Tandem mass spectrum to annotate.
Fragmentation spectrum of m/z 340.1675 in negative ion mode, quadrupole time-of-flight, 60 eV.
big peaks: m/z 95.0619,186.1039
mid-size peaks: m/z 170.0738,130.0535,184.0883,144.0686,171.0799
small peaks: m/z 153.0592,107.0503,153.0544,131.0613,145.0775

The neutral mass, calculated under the [M-H]- assumption, is 340.1675 + 1.0073 = 341.1748 Da.
Considering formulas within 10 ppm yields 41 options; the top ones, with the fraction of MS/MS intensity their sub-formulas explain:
C12H23N9OS +0.4 ppm, 100%
C19H23N3O3 +2.4 ppm, 100%
C17H25F2N3S +3.1 ppm, 100%
C13H24N7O2P +5.5 ppm, 100%
Equal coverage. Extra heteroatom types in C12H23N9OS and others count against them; C19H23N3O3 stands (+2.4 ppm, RDBE 10).
Product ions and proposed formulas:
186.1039 C11H12N3-, loss of C8H10O3
184.0883 C11H10N3-, loss of C8H12O3
171.0799 C12H11O-, loss of C7H11N3O2
170.0738 C10H8N3-, loss of C9H14O3
95.0619 C5H7N2-, loss of C14H15NO3
For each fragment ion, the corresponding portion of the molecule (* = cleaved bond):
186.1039 *Nc1cccc(-n2nc(C)cc2C)c1
184.0883 *Nc1cccc(-n2nc(C)cc2C)c1
95.0619 *n1nc(C)cc1C
We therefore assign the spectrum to Cc1cc(C)n(-c2cccc(NC(=O)C3CCC(C(=O)O)CC3)c2)n1, a compound of formula C19H23N3O3.
